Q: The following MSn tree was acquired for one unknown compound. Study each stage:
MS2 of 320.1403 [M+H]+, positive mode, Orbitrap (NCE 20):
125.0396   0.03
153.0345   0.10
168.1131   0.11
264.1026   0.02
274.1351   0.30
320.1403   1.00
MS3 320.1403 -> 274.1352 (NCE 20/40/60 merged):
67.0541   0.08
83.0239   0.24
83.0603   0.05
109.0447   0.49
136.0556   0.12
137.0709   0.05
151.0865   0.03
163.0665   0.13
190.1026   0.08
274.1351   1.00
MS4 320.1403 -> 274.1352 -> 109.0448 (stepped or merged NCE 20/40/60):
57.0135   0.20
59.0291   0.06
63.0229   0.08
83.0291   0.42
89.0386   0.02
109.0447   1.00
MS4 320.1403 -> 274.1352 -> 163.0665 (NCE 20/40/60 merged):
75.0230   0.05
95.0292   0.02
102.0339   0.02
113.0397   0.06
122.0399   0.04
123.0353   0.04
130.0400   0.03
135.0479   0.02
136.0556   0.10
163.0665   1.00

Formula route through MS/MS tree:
C16H19FN3O3+ -(CH2O2)-> C15H17FN3O+ -(C8H11N3O)-> C7H6F+
Question: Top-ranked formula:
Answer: C16H18FN3O3
Question: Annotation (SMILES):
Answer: Cc1noc(C2CCN(C(C(=O)O)c3ccccc3F)CC2)n1
